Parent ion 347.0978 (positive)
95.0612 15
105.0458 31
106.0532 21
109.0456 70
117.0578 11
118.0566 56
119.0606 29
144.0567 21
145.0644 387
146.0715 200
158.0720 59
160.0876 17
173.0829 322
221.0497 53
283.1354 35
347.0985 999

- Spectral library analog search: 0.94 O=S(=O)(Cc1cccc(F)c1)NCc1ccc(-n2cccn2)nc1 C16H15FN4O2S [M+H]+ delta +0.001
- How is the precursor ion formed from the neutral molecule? [M+H]+
- Possible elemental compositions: C11H18F3N2O5P (-0.1 ppm), C16H15FN4O2S (+1.6 ppm), C10H17ClF6N2O2 (+6.5 ppm), C13H25ClFO3PS (-8.5 ppm), C21H15ClN2O (+9.3 ppm); 102 CHNOPSFCl formulas within 10 ppm
- what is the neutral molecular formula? C16H15FN4O2S
- What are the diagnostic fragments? 109.0456 = fluorobenzyl
- Any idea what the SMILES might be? O=S(=O)(Cc1ccccc1F)NCc1ccc(-n2cccn2)nc1
- MS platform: Bruker timsTOF Pro 2
- CE: 20/40/60 eV combined
- Collision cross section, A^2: 177.6
